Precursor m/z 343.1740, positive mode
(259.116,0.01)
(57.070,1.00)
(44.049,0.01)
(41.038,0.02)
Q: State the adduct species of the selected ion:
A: [M+H]+
Q: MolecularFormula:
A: C16H21F3N4O
Q: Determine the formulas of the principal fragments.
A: 57.070 C4H9+
Q: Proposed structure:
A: CC(C)(C)C(=O)N1CC2CN(c3nccc(C(F)(F)F)n3)CC2C1
Q: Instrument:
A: Orbitrap ID-X
Q: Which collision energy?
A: 60% (normalized)
